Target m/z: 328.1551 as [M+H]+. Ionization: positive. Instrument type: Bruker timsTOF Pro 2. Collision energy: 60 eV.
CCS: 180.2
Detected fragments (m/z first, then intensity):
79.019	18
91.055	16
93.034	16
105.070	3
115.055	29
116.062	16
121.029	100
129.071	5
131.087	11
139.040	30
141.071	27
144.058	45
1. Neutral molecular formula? C19H21NO4
2. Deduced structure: Cc1ccccc1C1CC1C(=O)N(C)Cc1cc(C(=O)O)c(C)o1
